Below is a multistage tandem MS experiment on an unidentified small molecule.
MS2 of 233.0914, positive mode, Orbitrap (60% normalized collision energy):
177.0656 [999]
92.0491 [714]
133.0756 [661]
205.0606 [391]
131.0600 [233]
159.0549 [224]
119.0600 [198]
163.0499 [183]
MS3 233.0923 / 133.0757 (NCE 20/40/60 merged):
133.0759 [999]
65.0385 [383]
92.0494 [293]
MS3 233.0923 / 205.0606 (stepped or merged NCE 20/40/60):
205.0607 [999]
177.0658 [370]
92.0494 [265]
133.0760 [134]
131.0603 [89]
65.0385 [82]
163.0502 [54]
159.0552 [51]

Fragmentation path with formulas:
C12H13N2O3+, minus C4H4O3 gives C8H9N2+
C12H13N2O3+, minus C2H4 gives C10H9N2O3+
adduct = [M+H]+
formula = C12H12N2O3
smiles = c1c(C(=O)O)ccc2c1nc(C)c(=O)n2CC
